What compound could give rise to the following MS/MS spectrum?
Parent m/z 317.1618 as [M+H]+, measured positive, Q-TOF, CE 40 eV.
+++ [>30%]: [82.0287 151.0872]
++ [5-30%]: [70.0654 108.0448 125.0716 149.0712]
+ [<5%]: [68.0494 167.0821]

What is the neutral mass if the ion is [M+H]+? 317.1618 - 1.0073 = 316.1545 Da.
Filtering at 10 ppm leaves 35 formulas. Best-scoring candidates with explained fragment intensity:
C13H21FN4O4 -0.5 ppm, 100%
C9H20N10OS +0.9 ppm, 100%
C14H25N2O4P -2.1 ppm, 100%
C16H20N4O3 +3.1 ppm, 100%
Candidate C16H20N4O3 preferred (+3.1 ppm, RDBE 9); candidates such as C13H21FN4O4 achieve the same coverage only with more heteroatom kinds.
So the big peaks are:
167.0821 C8H11N2O2+, loss of C8H10N2O
151.0872 C8H11N2O+, loss of C8H10N2O2
149.0712 C8H9N2O+, loss of C8H12N2O2
125.0716 C6H9N2O+, loss of C10H12N2O2
108.0448 C6H6NO+, loss of C10H15N3O2
82.0287 C4H4NO+, loss of C12H17N3O2
70.0654 C4H8N+, loss of C12H13N3O3; pyrrolinium (proline/pyrrolidine immonium)
68.0494 C4H6N+, loss of C12H15N3O3
These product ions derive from n1ccc(OC2CCN(Cc3cocn3)C2)cc1CNC(C)=O, molecular formula C16H20N4O3.
